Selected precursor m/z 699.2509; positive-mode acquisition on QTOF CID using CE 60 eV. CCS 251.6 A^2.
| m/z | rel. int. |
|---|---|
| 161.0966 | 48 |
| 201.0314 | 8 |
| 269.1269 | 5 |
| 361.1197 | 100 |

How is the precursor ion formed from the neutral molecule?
[2M+Na]+
So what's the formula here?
C16H22N2O4S
Note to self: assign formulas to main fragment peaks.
269.1269 C14H18N2NaO2+, 161.0966 C11H13O+
Annotated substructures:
amide; methoxy; sulfonamide; benzene ring
Annotation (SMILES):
COc1ccc(C(NC(=O)CN2CCCS2(=O)=O)C2CC2)cc1
